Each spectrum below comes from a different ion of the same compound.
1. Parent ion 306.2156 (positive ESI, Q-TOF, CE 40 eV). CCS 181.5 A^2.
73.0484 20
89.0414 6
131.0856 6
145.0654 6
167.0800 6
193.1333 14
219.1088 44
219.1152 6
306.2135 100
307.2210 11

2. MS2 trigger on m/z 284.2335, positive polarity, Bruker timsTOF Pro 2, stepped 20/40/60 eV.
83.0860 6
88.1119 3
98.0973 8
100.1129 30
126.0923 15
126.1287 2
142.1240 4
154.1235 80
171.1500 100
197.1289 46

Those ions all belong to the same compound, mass 283.2264 from 306.2156 as [M+Na]+, 283.2262 from 284.2335 as [M+H]+.
1. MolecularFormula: C15H29N3O2
2. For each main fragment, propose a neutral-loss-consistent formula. from the [M+Na]+ precursor, 219.1088 C10H16N2NaO2+; 167.0800 C6H12N2NaO2+
3. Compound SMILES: O=C(CCNC(=O)NC(C)C(C)C)N1CCCCCC1
